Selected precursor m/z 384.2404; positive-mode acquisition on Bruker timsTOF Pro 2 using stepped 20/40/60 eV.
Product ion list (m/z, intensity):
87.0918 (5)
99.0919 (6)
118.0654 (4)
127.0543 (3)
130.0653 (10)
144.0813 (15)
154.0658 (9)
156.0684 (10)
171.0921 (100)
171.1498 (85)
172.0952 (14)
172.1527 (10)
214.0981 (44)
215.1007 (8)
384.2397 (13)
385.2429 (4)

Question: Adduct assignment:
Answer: [M+H]+
Question: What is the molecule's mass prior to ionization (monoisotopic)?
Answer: 383.2321
Question: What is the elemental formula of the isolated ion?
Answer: C21H30N5O2+
Question: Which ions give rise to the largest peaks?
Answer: 214.0981 C12H12N3O+; 171.1498 C9H19N2O+; 171.0921 C11H11N2+
Question: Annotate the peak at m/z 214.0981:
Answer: C12H12N3O+
Question: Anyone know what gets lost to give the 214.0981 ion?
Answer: C9H18N2O
Question: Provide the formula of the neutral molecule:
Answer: C21H29N5O2
Question: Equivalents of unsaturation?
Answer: 10
Question: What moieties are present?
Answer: tertiary amine, urea, benzene ring, piperazine, pyrazole
Question: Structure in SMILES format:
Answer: Cc1ccn(-c2ccccc2CNC(=O)N2CCN(C3CCOCC3)CC2)n1
Question: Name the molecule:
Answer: N-{[2-(3-methyl-1H-pyrazol-1-yl)phenyl]methyl}-4-(oxan-4-yl)piperazine-1-carboxamide
